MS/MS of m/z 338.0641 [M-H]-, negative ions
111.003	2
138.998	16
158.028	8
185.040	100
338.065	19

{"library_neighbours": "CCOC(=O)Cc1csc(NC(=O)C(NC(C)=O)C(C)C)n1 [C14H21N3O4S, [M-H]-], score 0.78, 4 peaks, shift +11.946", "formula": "C14H17N3O3S2", "fragments": "185.040 C7H9N2O2S-, 158.028 C6H8NO2S-, 138.998 C5H3N2OS-", "name": "ethyl 2-[2-({[2-(thiophen-2-yl)ethyl]carbamoyl}amino)-1,3-thiazol-4-yl]acetate", "smiles": "CCOC(=O)Cc1csc(NC(=O)NCCc2cccs2)n1", "instrument": "Bruker timsTOF Pro 2", "collision_energy": "20/40/60 eV combined", "ccs": "185.7"}
